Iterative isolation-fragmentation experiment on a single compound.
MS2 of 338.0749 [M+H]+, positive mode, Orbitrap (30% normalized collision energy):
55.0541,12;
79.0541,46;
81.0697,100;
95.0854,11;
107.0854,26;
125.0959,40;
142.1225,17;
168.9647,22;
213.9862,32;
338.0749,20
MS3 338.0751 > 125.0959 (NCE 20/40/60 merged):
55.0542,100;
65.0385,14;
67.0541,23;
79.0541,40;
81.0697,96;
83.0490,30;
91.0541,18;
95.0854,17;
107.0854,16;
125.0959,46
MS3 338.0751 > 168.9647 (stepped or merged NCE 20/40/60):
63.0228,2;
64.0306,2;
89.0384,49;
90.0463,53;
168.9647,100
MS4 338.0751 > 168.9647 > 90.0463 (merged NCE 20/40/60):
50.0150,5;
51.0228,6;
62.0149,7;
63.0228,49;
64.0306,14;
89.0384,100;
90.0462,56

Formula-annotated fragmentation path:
C16H21BrNO2+ -(C8H8BrNO)-> C8H13O+
C16H21BrNO2+ -(C9H15NO2)-> C7H6Br+ -(Br)-> C7H6+
FORMULA: C16H20BrNO2
SMILES: O=C(Cc1ccc(Br)cc1)NC1CCC12CCOCC2
